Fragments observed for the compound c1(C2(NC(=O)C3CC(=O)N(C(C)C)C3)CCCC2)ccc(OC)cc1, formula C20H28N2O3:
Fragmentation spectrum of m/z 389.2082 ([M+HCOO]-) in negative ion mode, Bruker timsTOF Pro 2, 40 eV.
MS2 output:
# ABUNDANT, 30-100%
343.202 [C20H27N2O3-]	272.130 [C16H18NO3-]
# LESS ABUNDANT, 5-30%
140.071 [C7H10NO2-]
# LOW ABUNDANCE, 0-5%
97.018 [C4H3NO2-]	185.085 [C12H11NO-]	301.153 [C17H21N2O3-]	273.124 [C15H17N2O3-]
